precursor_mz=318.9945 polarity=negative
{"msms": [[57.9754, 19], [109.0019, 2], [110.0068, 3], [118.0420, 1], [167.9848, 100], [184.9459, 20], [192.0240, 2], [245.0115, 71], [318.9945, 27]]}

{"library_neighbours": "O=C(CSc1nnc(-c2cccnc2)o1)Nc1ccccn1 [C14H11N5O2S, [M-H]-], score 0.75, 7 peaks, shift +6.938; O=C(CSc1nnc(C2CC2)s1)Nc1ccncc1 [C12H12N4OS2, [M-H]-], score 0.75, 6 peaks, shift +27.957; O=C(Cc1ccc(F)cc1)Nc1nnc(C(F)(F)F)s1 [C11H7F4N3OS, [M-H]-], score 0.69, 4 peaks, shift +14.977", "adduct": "[M-H]-", "neutral_mass": "320.0013", "candidate_formulas": "C11H13Cl2F3OS (+0.5 ppm), C10H7F3N4OS2 (+1.4 ppm), C7H12Cl2FN4O3P (+3.0 ppm), C7H15Cl2N4O2PS (-3.9 ppm), C10H10FN2O5PS (-4.5 ppm); 48 CHNOPSFCl formulas within 5 ppm", "formula": "C10H7F3N4OS2", "rdbe": "8", "smiles": "O=C(CSc1ccccn1)Nc1nnc(C(F)(F)F)s1", "instrument": "Orbitrap ID-X", "collision_energy": "30% (normalized)"}
